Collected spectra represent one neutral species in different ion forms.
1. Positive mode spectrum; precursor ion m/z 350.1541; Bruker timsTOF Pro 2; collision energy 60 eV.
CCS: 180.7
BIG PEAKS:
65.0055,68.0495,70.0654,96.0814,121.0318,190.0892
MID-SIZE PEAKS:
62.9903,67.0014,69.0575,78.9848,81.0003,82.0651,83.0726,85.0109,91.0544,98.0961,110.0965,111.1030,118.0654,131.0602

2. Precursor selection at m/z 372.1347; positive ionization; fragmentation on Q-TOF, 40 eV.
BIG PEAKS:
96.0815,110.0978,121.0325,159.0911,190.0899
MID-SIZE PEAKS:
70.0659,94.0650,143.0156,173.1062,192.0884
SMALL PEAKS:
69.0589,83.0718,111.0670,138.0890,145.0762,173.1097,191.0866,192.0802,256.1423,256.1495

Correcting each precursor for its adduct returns 349.1468 from 350.1541 as [M+H]+; 349.1455 from 372.1347 as [M+Na]+.
1. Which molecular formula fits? C17H23N3O3S
2. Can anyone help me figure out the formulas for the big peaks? from the [M+H]+ precursor, 190.0892 C8H16NO2S+, 121.0318 C4H9O2S+, 96.0814 C6H10N+, 70.0654 C4H8N+, 65.0055 CH5OS+
3. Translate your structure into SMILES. Cc1ccc(-c2noc(CN(C(C)CS(C)(=O)=O)C3CC3)n2)cc1
4. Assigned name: N-(1-methanesulfonylpropan-2-yl)-N-{[3-(4-methylphenyl)-1,2,4-oxadiazol-5-yl]methyl}cyclopropanamine
